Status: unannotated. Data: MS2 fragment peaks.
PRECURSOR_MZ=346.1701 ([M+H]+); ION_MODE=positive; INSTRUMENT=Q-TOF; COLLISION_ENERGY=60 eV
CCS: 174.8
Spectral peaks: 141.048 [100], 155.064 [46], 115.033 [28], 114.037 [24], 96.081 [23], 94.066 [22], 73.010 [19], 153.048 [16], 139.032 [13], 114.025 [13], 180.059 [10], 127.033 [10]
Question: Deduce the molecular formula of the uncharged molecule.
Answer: C17H23N5OS
Question: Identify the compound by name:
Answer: 2-[3-methyl-4-(4-methyl-1,3-thiazol-2-yl)piperazin-1-yl]-N-[(pyridin-2-yl)methyl]acetamide
Question: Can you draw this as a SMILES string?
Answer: Cc1csc(N2CCN(CC(=O)NCc3ccccn3)CC2C)n1
